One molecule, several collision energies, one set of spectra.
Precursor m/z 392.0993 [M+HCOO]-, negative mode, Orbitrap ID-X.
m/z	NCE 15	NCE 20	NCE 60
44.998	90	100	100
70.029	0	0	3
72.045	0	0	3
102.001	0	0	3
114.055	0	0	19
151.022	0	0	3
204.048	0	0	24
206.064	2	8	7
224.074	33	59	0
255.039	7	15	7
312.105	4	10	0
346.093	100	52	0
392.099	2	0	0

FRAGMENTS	346.093 C18H20NO2S2-, 255.039 C11H13NO2S2-, 224.074 C11H14NO2S-, 204.048 C11H10NOS-, 114.055 C5H8NO2-
FORMULA	C18H21NO2S2
SMILES	O=C(CSCc1ccccc1)NCC1(O)CCCc2sccc21
